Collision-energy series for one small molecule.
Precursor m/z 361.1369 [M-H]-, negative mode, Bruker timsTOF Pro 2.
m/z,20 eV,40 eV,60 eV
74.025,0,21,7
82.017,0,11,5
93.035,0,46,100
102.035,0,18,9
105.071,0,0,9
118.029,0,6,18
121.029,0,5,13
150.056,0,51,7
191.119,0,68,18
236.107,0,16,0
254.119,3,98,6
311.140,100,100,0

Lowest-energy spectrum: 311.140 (C18H19N2O3-) on top. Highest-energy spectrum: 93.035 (C6H5O-) on top.
Formula	C19H20F2N2O3
Smiles	CCc1ccc(CNC(=O)CNC(=O)c2ccccc2OC(F)F)cc1
